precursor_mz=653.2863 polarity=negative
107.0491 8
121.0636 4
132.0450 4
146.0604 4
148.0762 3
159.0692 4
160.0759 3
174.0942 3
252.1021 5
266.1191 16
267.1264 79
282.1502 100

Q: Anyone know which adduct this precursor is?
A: [2M-H]-
Q: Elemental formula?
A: C19H21NO4
Q: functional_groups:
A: carboxylic acid, methoxy, tertiary amine, benzene ring
Q: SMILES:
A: COc1cccc(C(C(=O)O)N2CCc3cc(OC)ccc3C2)c1
Q: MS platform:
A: Bruker timsTOF Pro 2
Q: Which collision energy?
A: 60 eV
Q: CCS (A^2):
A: 261.0
